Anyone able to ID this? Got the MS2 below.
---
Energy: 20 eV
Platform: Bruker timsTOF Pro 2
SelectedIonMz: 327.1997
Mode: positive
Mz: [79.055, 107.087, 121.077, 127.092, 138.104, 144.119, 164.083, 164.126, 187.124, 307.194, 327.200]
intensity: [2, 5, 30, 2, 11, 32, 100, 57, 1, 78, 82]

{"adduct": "[M+H]+", "formula": "C16H24F2N4O", "groups": "urea; pyrazole", "smiles": "O=C(NCCC1CCC(F)(F)CC1)NC1CCc2cn[nH]c2C1", "name": "1-[2-(4,4-difluorocyclohexyl)ethyl]-3-(4,5,6,7-tetrahydro-1H-indazol-6-yl)urea"}
